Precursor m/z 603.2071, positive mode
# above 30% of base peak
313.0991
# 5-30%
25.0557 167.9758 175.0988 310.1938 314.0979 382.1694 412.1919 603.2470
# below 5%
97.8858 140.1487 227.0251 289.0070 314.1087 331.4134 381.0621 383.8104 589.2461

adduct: [2M+Na]+
formula: C15H18N2O2S
groups: amide; benzene ring; thiazole
smiles: CCc1nc(CNC(=O)COc2ccc(C)cc2)cs1
instrument: Bruker timsTOF Pro 2
collision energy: 40 eV
ccs: 248.9
